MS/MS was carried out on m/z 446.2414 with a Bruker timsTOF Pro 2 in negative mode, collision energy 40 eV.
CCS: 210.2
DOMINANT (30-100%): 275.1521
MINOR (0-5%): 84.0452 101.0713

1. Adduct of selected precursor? [M+HCOO]-
2. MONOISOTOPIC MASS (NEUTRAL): 401.2427
3. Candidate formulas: C13H33ClFN9O2 (+0.5 ppm), C21H31N5O3 (+1.3 ppm), C18H32FN5O4 (-1.6 ppm), C18H32F5N3O (-8.4 ppm); 45 CHNOPSFCl formulas within 10 ppm
4. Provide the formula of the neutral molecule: C21H31N5O3
5. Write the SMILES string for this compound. O=C(CCCNC(=O)NC1CCCCC1)NC1CCN(C(=O)c2ccccn2)C1
